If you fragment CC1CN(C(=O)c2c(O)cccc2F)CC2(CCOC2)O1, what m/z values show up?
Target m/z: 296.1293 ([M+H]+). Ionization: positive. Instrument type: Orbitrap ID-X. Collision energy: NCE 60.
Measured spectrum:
strong (>30%): 139.0195 [C7H4FO2+] 83.0493 [C5H7O+] 55.0543 [C4H7+]
medium (5-30%): 70.0652 [C4H8N+] 83.0293 [C5H4F+] 88.0759 [C4H10NO+] 42.0340 [C2H4N+]
